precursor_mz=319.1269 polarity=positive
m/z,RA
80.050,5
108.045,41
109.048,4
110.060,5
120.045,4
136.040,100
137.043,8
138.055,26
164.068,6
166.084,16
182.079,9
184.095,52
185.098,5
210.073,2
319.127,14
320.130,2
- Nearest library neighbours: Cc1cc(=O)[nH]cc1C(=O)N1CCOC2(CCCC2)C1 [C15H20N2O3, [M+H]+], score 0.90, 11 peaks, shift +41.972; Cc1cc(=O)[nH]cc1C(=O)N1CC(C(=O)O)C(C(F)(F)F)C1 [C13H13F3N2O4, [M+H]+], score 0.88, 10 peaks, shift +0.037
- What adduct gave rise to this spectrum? [M+H]+
- Which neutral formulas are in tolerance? C14H17F3N2O3 (+1.6 ppm), C12H14N8O3 (+2.3 ppm), C10H16F2N8S (+3.0 ppm), C15H24FO2PS (-7.0 ppm), C20H15FN2O (+8.7 ppm); 56 CHNOPSFCl formulas within 10 ppm
- What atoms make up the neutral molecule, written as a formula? C14H17F3N2O3
- Ion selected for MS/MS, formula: C14H18F3N2O3+
- Identify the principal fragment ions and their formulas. 184.095 C7H13F3NO+; 136.040 C7H6NO2+; 108.045 C6H6NO+
- What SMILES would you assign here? FC(F)(F)C1(CO)CCN(C(=O)c2c[nH]c(=O)cc2C)CC1
- Compound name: 5-[4-(hydroxymethyl)-4-(trifluoromethyl)piperidine-1-carbonyl]-4-methyl-1,2-dihydropyridin-2-one
- MS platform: Bruker timsTOF Pro 2
- Energy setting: 40 eV
- CCS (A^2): 173.2
